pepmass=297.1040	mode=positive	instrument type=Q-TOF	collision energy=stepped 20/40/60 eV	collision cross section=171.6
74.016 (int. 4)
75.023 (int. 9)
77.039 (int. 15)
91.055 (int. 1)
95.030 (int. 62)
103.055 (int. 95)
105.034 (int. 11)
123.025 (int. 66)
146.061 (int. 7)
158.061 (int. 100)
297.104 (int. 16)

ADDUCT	[M+H]+
FORMULA	C17H13FN2O2
GROUPS	amide, benzene ring, aryl fluoride
SMILES	O=C(NCc1ncc(-c2ccccc2)o1)c1cccc(F)c1
